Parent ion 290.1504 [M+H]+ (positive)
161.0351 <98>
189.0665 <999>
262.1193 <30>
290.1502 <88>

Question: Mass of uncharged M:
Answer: 289.1426
Question: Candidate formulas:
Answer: C7H21ClFN7O2 (+0.7 ppm), C15H19N3O3 (+1.7 ppm), C8H16FN9O2 (+7.0 ppm), C15H19F4N (-7.7 ppm); 19 CHNOPSFCl formulas within 10 ppm
Question: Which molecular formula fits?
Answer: C15H19N3O3
Question: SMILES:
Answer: CCOc1nc2ccc(C(=O)NCC3CCCO3)cc2[nH]1
Question: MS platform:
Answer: Bruker timsTOF Pro 2
Question: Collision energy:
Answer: 20 eV
Question: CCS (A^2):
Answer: 170.6
